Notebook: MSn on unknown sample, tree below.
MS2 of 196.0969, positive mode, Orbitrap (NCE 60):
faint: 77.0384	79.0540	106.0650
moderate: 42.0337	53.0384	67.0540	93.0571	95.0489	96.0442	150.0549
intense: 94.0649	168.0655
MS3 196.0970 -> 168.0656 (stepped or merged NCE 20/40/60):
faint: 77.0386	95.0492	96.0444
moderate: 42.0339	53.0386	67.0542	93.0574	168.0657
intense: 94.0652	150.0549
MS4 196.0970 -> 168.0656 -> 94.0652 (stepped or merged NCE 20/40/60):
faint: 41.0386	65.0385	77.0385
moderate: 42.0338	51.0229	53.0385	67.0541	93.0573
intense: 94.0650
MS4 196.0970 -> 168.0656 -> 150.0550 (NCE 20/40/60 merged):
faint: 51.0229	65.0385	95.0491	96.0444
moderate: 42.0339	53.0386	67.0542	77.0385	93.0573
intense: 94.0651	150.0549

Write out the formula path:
C10H14NO3+ -(C2H4)-> C8H10NO3+ -(C2H2O3)-> C6H8N+
C10H14NO3+ -(C2H4)-> C8H10NO3+ -(H2O)-> C8H8NO2+
So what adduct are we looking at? [M+H]+. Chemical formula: C10H13NO3. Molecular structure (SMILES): CCn1c(C)cc(C)c(C(=O)O)c1=O.
